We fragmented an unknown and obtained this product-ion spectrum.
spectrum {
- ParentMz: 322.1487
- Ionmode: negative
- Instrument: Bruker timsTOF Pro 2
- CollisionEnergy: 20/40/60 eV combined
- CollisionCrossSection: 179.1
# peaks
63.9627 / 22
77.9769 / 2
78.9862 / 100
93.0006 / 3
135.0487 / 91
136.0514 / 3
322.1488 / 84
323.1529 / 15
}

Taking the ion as [M-H]-, the neutral mass is 322.1487 + 1.0073 = 323.1560 Da.
Neutral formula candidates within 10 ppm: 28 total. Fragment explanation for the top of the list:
C17H25NO3S +1.4 ppm, 94%
C14H26FNO4S -2.1 ppm, 94%
C11H26N5O2PS +4.6 ppm, 94%
C17H25NO3S and C14H26FNO4S explain the fragments about equally well. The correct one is C17H25NO3S (+1.4 ppm, RDBE 6).
Sub-formulas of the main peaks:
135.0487 C5H11O2S-, loss of C12H13NO
93.0006 C2H5O2S-, loss of C15H19NO
78.9862 CH3O2S-, loss of C16H21NO
63.9627 O2S-, loss of C17H24NO
Taken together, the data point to 2-(2-methylpropanesulfonyl)-N-{6,7,8,9-tetrahydro-5H-benzo[7]annulen-5-yl}acetamide (C17H25NO3S; CC(C)CS(=O)(=O)CC(=O)NC1CCCCc2ccccc21).
A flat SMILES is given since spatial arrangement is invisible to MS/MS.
